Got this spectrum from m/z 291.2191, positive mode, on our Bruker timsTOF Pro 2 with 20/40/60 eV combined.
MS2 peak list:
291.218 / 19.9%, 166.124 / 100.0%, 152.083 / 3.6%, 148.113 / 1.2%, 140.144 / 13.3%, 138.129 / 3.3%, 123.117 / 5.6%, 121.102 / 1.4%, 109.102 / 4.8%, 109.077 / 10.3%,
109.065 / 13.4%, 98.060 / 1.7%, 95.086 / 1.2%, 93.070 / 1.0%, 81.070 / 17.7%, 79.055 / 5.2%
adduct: [M+H]+
precursor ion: C16H27N4O+
formula: C16H26N4O
groups: urea; pyrrolidine; pyrazole
name: 3-methyl-N-[2-(1-methyl-1H-pyrazol-4-yl)ethyl]-octahydro-1H-indole-1-carboxamide
smiles: CC1CN(C(=O)NCCc2cnn(C)c2)C2CCCCC12
